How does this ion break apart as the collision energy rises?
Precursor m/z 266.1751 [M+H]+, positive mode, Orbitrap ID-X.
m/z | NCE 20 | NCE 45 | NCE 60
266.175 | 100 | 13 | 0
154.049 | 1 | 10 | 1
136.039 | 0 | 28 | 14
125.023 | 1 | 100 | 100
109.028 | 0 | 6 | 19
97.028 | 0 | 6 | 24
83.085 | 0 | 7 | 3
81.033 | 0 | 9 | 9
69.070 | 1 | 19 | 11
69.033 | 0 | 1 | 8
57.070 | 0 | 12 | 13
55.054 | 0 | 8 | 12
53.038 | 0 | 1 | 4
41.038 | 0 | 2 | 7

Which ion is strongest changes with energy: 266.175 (C15H24NO3+) at the low end, 125.023 (C6H5O3+) at the high end.
{"fragments": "154.049 C7H8NO3+; 136.039 C7H6NO2+; 125.023 C6H5O3+; 109.028 C6H5O2+; 97.028 C5H5O2+; 69.070 C5H9+; 57.070 C4H9+; 55.054 C4H7+", "formula": "C15H23NO3", "smiles": "CC(C)(C)CC1CCCN1Cc1ccoc1C(=O)O"}
